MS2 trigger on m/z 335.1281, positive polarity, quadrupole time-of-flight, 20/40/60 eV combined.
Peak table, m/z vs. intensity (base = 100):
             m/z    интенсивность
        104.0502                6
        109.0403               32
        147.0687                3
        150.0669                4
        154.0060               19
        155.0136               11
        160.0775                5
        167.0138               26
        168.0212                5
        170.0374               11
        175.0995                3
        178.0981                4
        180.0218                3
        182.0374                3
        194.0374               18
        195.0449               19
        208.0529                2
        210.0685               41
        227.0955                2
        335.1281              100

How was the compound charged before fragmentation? [M+H]+. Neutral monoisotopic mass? 334.1197. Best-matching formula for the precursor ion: C16H20ClN4O2+. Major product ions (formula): 210.0685 C11H13ClNO+; 194.0374 C10H9ClNO+; 170.0374 C8H9ClNO+; 168.0212 C8H7ClNO+; 160.0775 C10H10NO+; 154.0060 C7H5ClNO+; 109.0403 C5H5N2O+; 104.0502 C7H6N+. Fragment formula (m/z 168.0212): C8H7ClNO+. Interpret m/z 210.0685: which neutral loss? C5H7N3O. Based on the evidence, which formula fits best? C16H19ClN4O2. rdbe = 9. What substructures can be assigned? amide, methoxy, aniline nitrogen, benzene ring, pyrrolidine, pyrazole, aryl chloride. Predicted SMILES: COc1ccc(Cl)cc1N1CCC(NC(=O)c2cc(C)n[nH]2)C1. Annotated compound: N-[1-(5-chloro-2-methoxyphenyl)pyrrolidin-3-yl]-3-methyl-1H-pyrazole-5-carboxamide.
